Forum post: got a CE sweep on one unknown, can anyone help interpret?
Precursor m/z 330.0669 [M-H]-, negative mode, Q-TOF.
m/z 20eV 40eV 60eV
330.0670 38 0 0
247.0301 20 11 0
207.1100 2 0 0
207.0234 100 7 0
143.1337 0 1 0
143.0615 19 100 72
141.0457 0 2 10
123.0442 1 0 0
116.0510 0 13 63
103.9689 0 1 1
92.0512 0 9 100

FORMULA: C14H13N5O3S
SMILES: O=S(=O)(Nc1noc(C2CC2)n1)c1cnn(-c2ccccc2)c1
